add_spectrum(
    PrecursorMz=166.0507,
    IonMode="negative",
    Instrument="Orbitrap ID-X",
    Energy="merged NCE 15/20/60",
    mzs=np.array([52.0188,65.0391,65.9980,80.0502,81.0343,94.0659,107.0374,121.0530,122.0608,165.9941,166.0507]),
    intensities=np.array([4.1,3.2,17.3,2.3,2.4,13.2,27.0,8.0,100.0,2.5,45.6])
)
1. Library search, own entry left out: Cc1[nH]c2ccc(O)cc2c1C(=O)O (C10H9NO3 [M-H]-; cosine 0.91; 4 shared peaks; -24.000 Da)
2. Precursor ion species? [M-H]-
3. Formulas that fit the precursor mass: C6H11F2NS (-0.3 ppm), C8H9NO3 (-1.6 ppm)
4. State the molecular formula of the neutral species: C8H9NO3
5. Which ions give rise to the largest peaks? 122.0608 C7H8NO-; 121.0530 C7H7NO-; 107.0374 C6H5NO-; 94.0659 C6H8N-; 65.9980 C3NO-; 52.0188 C3H2N-
6. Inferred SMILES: Cc1noc(C2CC2)c1C(=O)O
